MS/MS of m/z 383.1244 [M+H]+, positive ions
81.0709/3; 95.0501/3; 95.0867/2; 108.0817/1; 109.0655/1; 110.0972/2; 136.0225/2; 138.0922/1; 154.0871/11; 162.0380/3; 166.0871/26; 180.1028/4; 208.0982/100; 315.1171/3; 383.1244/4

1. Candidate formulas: C21H22N2OS2 (-0.6 ppm), C18H20F2N2O3S (+2.2 ppm), C10H16F6N6O3 (-4.4 ppm); 150 CHNOPSFCl formulas within 10 ppm
2. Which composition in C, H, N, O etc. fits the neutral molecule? C18H20F2N2O3S
3. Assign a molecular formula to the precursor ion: C18H21F2N2O3S+
4. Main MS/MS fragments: 208.0982 C11H14NO3+; 81.0709 C6H9+
5. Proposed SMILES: O=C(CCN1C(=O)C2CCCCC2C1=O)Nc1ccccc1SC(F)F
6. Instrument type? Bruker timsTOF Pro 2
7. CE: stepped 20/40/60 eV
8. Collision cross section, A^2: 188.0
